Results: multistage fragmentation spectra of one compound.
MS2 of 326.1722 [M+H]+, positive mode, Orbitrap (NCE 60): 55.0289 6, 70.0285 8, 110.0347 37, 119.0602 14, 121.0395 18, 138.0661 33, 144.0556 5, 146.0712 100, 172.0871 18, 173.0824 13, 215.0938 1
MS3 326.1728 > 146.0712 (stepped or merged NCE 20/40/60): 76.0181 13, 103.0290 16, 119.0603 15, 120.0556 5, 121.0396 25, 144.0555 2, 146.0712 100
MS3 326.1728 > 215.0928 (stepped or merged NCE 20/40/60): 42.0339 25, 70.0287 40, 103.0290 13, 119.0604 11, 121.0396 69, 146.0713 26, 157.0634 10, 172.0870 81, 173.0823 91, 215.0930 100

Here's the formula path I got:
C16H20N7O+ -(C8H12N4O)-> C8H8N3+
C16H20N7O+ -(C5H9N3)-> C11H11N4O+
Q: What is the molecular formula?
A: C16H19N7O
Q: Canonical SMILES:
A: C1CN(c2ccc(C#N)cn2)CCN1C(=O)Nc1cnn(CC)c1
Q: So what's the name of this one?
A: 4-(5-cyanopyridin-2-yl)-N-(1-ethyl-1H-pyrazol-4-yl)piperazine-1-carboxamide
